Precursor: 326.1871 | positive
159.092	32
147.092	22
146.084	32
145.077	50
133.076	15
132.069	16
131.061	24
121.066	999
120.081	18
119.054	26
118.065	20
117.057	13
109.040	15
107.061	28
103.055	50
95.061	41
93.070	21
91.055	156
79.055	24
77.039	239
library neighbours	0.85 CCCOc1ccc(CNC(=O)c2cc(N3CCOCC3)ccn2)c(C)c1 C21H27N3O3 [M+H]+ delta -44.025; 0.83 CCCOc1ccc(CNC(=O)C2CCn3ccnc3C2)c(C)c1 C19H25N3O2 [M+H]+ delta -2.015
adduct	[M+H]+
candidate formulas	C19H23N3O2 (+2.4 ppm), C15H29ClFNO3 (-6.7 ppm), C12H28FN5S2 (+8.6 ppm); 28 CHNOPSFCl formulas within 10 ppm
formula	C19H23N3O2
groups	amide; phenol; benzene ring; pyrazole
name	N-[(4-hydroxy-3-methylphenyl)methyl]-1-(1-methyl-1H-pyrazol-5-yl)bicyclo[2.1.1]hexane-5-carboxamide
smiles	Cc1cc(CNC(=O)C2C3CCC2(c2ccnn2C)C3)ccc1O
instrument	Bruker timsTOF Pro 2
collision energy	60 eV
ccs	187.1
